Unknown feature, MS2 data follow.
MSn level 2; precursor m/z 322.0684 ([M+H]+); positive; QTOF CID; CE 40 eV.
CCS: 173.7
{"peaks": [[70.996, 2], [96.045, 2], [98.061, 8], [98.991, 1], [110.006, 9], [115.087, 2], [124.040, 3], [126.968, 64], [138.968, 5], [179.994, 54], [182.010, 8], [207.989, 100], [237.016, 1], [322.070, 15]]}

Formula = C14H15N3O2S2
Smiles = Cc1nc(-c2cccs2)sc1C(=O)N1CCC(C(N)=O)C1
